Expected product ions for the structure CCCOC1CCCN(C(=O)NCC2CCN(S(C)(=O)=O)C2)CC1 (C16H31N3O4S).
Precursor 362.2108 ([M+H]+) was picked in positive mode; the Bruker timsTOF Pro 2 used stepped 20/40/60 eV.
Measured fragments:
81.0707 42 C6H9+
88.0403 148
96.0817 23 C6H10N+
98.0975 475 C6H12N+
124.0766 74 C7H10NO+
127.0876 46 C6H11N2O+
130.0870 111
142.0872 639 C7H12NO2+
158.1549 155 C9H20NO+
160.0439 21 C6H10NO2S+
162.0590 21 C6H12NO2S+
184.1342 548 C10H18NO2+
205.0653 66
302.1543 695 C13H24N3O3S+
362.2113 999 C16H32N3O4S+
